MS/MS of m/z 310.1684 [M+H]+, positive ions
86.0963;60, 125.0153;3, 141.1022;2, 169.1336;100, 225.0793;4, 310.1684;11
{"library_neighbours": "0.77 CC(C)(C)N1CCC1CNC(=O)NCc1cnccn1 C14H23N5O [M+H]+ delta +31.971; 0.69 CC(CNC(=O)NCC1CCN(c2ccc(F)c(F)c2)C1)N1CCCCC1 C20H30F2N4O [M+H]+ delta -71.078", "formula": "C16H24ClN3O", "precursor_ion": "C16H25ClN3O+", "fragments": "225.0793 C11H14ClN2O+; 169.1336 C9H17N2O+; 86.0963 C5H12N+", "smiles": "NC(CCNCc1ccc(Cl)cc1)C(=O)N1CCCCC1", "instrument": "Orbitrap ID-X", "collision_energy": "20% (normalized)"}
